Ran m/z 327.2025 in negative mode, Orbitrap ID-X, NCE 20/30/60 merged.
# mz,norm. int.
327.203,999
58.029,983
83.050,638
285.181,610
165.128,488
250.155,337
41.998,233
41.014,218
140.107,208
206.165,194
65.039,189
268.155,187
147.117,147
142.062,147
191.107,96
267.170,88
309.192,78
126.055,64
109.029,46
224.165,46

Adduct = [M-H]-
Formula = C15H28N4O4
Smiles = O=C(O)C1CC(N=C(N)N)C(C(NC(C)=O)C(CC)CC)C1O
Name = Peramivir
